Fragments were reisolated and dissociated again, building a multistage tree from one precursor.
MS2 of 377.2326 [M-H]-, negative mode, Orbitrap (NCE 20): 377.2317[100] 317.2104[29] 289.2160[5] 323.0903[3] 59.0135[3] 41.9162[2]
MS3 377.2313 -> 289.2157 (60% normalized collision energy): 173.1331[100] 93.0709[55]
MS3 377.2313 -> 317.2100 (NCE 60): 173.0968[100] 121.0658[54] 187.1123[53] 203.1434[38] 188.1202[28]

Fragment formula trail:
C22H33O5- -(C3H4O3)-> C19H29O2-
C22H33O5- -(C2H4O2)-> C20H29O3-
Formula	C22H34O5
Smiles	OC(=O)CC(C)CCC1(C)C(C)CCC2(C)C(COC(C)=O)=CC(=O)CC21
